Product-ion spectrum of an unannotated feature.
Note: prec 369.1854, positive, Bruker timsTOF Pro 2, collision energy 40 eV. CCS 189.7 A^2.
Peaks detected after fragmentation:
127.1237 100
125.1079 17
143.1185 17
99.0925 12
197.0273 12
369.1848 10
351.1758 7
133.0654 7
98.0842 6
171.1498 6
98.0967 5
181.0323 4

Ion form [M+H]+; neutral M computed as 369.1854 - 1.0073 = 368.1781.
64 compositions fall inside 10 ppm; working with C18H28N2O4S (+3.1 ppm; RDBE 6).
Identify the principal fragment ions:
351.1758 C18H27N2O3S+, loss of water (H2O)
197.0273 C9H9O3S+, loss of C9H20N2O
171.1498 C9H19N2O+, loss of C9H10O3S
143.1185 C7H15N2O+, loss of C11H14O3S
133.0654 C9H9O+, loss of C9H20N2O3S
127.1237 C7H15N2+, loss of C11H14O4S
125.1079 C7H13N2+, loss of C11H16O4S
99.0925 C5H11N2+, loss of C13H18O4S
98.0842 C5H10N2+, loss of C13H19O4S
Each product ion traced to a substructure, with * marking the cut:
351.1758 *C(C)CN1CCN(S(=O)(=O)c2ccc3c(c2)CCCO3)CC1CC
197.0273 *S(=O)(=O)c1ccc2c(c1)CCCO2
171.1498 *N1CCN(CC(C)O)C(CC)C1
143.1185 *C1CN(*)CCN1CC(C)O
ID: CCC1CN(S(=O)(=O)c2ccc3c(c2)CCCO3)CCN1CC(C)O  FORMULA: C18H28N2O4S
